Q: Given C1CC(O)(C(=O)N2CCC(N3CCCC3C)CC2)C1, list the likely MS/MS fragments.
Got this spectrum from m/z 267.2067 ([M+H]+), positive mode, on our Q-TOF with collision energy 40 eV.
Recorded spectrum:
67.0544, 27; 71.0497, 25; 82.0651, 25; 84.0809, 999; 86.0965, 98; 98.0962, 31; 110.0603, 121; 124.1124, 61; 138.0926, 57; 164.1087, 76; 267.2079, 23
